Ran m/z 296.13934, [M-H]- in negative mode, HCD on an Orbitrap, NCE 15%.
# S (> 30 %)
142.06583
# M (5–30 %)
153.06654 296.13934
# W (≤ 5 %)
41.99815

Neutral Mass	297.1477
Formula	C17H19N3O2
Smiles	O=C(NCC(=O)N1CCCC1)Nc1ccc2ccccc2c1
